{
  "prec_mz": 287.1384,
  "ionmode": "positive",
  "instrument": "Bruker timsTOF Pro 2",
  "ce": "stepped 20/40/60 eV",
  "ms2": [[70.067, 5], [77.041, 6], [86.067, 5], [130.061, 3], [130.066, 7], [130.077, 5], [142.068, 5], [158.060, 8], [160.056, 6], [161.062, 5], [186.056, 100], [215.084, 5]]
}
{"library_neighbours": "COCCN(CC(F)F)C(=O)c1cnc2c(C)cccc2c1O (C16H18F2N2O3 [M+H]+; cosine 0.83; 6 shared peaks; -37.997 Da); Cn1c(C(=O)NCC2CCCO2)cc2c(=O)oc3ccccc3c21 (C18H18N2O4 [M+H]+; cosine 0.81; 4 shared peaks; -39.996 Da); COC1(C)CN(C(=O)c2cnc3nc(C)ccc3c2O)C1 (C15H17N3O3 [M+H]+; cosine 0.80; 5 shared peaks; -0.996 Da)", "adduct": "[M+H]+", "candidate_formulas": "C16H18N2O3 (-2.2 ppm), C11H18F4N2O2 (+2.4 ppm), C13H19FN2O4 (-6.2 ppm), C15H23ClO3 (-8.6 ppm); 27 CHNOPSFCl formulas within 10 ppm", "formula": "C16H18N2O3", "fragments": "186.056 C11H8NO2+, 158.060 C10H8NO+, 130.066 C9H8N+", "groups": "amide, methoxy, benzene ring, pyridine", "smiles": "COCC1CCN1C(=O)c1cnc2cc(C)ccc2c1O"}
